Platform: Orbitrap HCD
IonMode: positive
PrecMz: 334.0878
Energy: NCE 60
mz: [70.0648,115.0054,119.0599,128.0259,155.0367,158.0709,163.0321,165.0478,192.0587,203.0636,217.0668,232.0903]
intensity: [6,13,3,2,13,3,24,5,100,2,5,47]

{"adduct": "[M+H]+", "formula": "C15H16ClN5S", "smiles": "Cc1sc2ncnc(N3CC(Cn4cc(Cl)cn4)C3)c2c1C"}
